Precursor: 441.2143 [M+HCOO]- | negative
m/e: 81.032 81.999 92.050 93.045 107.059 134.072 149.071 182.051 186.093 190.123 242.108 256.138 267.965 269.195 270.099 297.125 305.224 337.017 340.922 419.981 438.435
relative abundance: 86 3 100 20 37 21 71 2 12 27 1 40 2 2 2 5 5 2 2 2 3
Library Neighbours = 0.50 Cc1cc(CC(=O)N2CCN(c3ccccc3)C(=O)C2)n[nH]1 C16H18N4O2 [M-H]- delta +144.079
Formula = C22H28N4O3
Rdbe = 11
Groups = amide, benzene ring, pyrrolidine
Smiles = Cc1nnc(C23CCC2CCN3C(=O)c2ccc(C(=O)NCC(C)(C)C)cc2)o1
Instrument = Bruker timsTOF Pro 2
Collision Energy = 60 eV
Ccs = 208.5
